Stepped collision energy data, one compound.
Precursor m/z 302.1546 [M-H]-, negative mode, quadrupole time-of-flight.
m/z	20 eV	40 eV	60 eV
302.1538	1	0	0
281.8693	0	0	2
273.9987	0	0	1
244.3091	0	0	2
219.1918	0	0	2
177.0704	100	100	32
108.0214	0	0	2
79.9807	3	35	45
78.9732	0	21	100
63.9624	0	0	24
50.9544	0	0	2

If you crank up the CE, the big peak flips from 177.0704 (C6H13N2O2S-) to 78.9732 (HNO2S-).
- List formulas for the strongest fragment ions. 177.0704 C6H13N2O2S-, 79.9807 H2NO2S-, 78.9732 HNO2S-, 63.9624 O2S-
- Give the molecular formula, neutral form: C13H25N3O3S
- What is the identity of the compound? N-(hex-5-en-3-yl)-4-(sulfamoylmethyl)piperidine-1-carboxamide
- What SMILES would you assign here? C=CCC(CC)NC(=O)N1CCC(CS(N)(=O)=O)CC1
